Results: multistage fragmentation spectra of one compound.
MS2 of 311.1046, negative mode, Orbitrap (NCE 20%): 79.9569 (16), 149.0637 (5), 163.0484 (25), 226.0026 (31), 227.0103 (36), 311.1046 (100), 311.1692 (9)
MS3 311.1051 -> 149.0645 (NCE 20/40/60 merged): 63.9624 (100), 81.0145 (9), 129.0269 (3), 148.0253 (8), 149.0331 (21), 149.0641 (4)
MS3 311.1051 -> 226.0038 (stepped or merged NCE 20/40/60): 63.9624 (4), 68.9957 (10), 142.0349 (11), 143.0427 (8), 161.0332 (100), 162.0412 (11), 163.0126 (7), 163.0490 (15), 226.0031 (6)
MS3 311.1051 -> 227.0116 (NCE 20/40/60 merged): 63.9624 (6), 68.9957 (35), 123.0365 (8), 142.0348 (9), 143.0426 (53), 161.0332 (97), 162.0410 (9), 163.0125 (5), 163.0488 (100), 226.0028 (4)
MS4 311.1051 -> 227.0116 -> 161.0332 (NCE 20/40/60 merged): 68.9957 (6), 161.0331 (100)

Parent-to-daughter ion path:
C12H18F3N2O2S- -(C6H5F3N2)-> C6H13O2S-
C12H18F3N2O2S- -(C6H13)-> C6H5F3N2O2S-
C12H18F3N2O2S- -(C6H12)-> C6H6F3N2O2S- -(H2O2S)-> C6H4F3N2-
adduct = [M-H]-
formula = C12H19F3N2O2S
smiles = CC(C)C(C)(C)S(=O)(=O)Cc1cc(C(F)(F)F)nn1C
